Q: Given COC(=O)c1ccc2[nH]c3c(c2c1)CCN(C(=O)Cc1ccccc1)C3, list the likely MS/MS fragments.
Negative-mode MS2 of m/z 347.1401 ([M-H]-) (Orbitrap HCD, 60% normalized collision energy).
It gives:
41.9980 23 CNO-
144.0446 22 C9H6NO-
158.0604 530 C10H8NO-
159.0681 77 C10H9NO-
174.0551 77 C10H8NO2-
185.0474 505 C11H7NO2-
200.0709 999 C12H10NO2-
229.0974 32 C13H13N2O2-
